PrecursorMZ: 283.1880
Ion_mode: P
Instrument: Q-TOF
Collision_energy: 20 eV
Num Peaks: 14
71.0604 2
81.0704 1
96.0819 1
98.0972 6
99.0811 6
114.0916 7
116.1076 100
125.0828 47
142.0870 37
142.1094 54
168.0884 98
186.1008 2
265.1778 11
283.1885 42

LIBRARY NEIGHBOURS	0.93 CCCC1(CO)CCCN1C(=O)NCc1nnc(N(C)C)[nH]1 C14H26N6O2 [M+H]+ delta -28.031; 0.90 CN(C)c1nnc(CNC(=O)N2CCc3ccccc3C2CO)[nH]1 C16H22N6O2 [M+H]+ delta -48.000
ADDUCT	[M+H]+
NEUTRAL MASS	282.1804
FORMULA	C12H22N6O2
FRAGMENTS	168.0884 C6H10N5O+; 142.1094 C5H12N5+; 142.0870 C7H12NO2+; 125.0828 C5H9N4+; 116.1076 C6H14NO+
SMILES	CN(C)c1nnc(CNC(=O)N2CCCC2(C)CO)[nH]1
